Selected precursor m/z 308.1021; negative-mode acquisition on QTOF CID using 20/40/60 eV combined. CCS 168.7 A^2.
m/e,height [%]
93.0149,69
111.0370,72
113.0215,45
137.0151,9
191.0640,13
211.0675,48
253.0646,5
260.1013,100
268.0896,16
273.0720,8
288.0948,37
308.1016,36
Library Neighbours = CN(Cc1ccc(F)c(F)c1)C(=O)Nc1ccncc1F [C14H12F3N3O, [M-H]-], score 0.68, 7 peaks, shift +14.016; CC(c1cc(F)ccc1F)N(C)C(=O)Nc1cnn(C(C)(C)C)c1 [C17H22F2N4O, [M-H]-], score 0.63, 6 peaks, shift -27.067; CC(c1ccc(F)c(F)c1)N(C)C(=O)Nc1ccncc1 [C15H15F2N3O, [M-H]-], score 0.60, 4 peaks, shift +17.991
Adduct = [M-H]-
Candidate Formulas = C15H14F3N3O (+1.6 ppm), C8H17FN7O3P (-6.7 ppm), C10H15N9OS (-8.6 ppm), C12H18F3N3OS (-9.4 ppm); 40 CHNOPSFCl formulas within 10 ppm
Formula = C15H14F3N3O
Precursor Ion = C15H13F3N3O-
Neutral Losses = FH (hydrogen fluoride) to 288.0948
Smiles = CC(c1cc(F)ccc1F)N(C)C(=O)Nc1ccncc1F
Name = 1-[1-(2,5-difluorophenyl)ethyl]-3-(3-fluoropyridin-4-yl)-1-methylurea
